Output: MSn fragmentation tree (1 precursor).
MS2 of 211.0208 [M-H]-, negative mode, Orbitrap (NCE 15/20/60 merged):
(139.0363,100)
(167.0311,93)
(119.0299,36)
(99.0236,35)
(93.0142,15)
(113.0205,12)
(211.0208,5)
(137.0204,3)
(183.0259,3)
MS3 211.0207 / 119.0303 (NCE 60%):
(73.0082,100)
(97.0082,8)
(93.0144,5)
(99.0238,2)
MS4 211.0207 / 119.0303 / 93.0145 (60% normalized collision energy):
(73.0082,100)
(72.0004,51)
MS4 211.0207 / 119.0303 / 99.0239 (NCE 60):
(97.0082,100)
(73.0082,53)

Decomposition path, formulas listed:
C10H5F2O3-, minus C2HFO3 gives C8H4F-, minus C2H2 gives C6H2F-
C10H5F2O3-, minus C2HFO3 gives C8H4F-, minus FH gives C8H3-
1. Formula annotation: C10H6F2O3
2. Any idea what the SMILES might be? Cc1c(C(=O)O)oc2c(F)cc(F)cc12
